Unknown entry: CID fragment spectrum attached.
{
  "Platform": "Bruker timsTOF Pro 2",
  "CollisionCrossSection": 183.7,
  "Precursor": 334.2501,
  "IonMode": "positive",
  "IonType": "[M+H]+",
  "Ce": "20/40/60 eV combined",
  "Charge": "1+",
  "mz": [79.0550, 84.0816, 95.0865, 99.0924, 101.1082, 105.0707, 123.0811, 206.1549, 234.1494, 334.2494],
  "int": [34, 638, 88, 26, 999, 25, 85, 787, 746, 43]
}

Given [M+H]+, one obtains M = 334.2501 - 1.0073 = 333.2428 Da.
Got 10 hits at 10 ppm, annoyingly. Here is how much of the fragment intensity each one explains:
C19H31N3O2 +3.6 ppm, 100%
C14H32ClN7 +6.2 ppm, 96%
C12H28FN9O +8.2 ppm, 99%
Looks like C19H31N3O2 is the answer: fragments fit, +3.6 ppm, RDBE 6.
Fragments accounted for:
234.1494 C14H20NO2+, loss of C5H12N2
206.1549 C13H20NO+, loss of C6H12N2O
101.1082 C5H13N2+, loss of C14H19NO2
95.0865 C7H11+, loss of C12H21N3O2
84.0816 C5H10N+, loss of C14H22N2O2
Likely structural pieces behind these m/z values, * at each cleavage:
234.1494 *C(=O)C1(NC(=O)C2CC2C2CCC2)CCCC1
206.1549 *C1(NC(=O)C2CC2C2CCC2)CCCC1
101.1082 *N1CCN(C)CC1
95.0865 *C1CC1C1CCC1
Compound: 2-cyclobutyl-N-[1-(4-methylpiperazine-1-carbonyl)cyclopentyl]cyclopropane-1-carboxamide. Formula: C19H31N3O2. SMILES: C1CCCC1(NC(=O)C1CC1C1CCC1)C(=O)N1CCN(C)CC1.
